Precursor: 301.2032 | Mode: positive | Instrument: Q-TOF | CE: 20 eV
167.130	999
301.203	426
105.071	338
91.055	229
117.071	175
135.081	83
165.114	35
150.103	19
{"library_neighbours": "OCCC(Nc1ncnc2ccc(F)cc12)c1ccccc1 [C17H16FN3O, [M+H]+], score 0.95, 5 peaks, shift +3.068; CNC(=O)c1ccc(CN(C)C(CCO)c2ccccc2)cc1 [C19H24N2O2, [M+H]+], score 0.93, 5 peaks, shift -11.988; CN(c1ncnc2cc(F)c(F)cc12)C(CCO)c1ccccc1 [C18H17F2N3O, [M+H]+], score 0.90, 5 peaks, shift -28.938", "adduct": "[M+H]+", "neutral_mass": "300.1950", "formula": "C17H24N4O", "fragments": "167.130 C8H15N4+; 105.071 C8H9+; 91.055 C7H7+", "groups": "alcohol; secondary amine; benzene ring; pyrimidine", "smiles": "Cc1cc(CNC(CCO)c2ccccc2)nc(N(C)C)n1"}
